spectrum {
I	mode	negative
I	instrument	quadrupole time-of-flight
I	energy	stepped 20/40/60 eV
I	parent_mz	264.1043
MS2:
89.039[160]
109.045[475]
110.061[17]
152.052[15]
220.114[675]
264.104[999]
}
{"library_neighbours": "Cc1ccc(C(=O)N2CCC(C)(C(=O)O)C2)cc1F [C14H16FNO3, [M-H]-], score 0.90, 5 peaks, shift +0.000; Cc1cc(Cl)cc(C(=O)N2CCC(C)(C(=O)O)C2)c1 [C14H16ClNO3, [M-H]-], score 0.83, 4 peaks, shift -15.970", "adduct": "[M-H]-", "neutral_mass": "265.1114", "candidate_formulas": "C14H16FNO3 (+0.6 ppm), C7H13F2N7O2 (+6.4 ppm), C9H19N3O4S (+7.4 ppm); 17 CHNOPSFCl formulas within 10 ppm", "formula": "C14H16FNO3", "fragments": "220.114 C13H15FNO-; 109.045 C7H6F-; 89.039 C7H5-", "name": "1-(3-fluoro-4-methylbenzamido)cyclopentane-1-carboxylic acid", "smiles": "Cc1ccc(C(=O)NC2(C(=O)O)CCCC2)cc1F"}
